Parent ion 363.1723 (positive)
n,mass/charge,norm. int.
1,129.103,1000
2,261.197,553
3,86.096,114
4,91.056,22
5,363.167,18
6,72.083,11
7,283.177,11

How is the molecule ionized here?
[M+Na]+
Candidate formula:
C17H28N2O3S
Peak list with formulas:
261.197 C16H25N2O+, 129.103 C6H13N2O+, 86.096 C5H12N+
Compound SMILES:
C(C)(C)(CNC(=O)N(CC)C(C)CS(C)(=O)=O)c1ccccc1
Putative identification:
3-ethyl-3-(1-methanesulfonylpropan-2-yl)-1-(2-methyl-2-phenylpropyl)urea
Instrument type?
Bruker timsTOF Pro 2
Which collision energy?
40 eV
CCS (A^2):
265.4
